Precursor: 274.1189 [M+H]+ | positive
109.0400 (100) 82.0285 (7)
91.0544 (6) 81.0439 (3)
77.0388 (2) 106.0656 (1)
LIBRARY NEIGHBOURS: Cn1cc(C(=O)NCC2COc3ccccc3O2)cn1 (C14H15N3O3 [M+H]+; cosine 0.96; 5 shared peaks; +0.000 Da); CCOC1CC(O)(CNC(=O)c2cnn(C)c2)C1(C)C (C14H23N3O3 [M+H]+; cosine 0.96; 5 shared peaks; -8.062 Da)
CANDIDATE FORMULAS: C14H15N3O3 (+1.0 ppm), C9H18F3N3OS (-2.4 ppm), C9H21FNO5P (-9.2 ppm); 26 CHNOPSFCl formulas within 10 ppm
FORMULA: C14H15N3O3
FRAGMENTS: 109.0400 C5H5N2O+; 91.0544 C7H7+; 81.0439 C4H5N2+
SMILES: Cn1cc(C(=O)Nc2ccc(CCC(=O)O)cc2)cn1
INSTRUMENT: Bruker timsTOF Pro 2
COLLISION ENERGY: 60 eV
CCS: 167.1
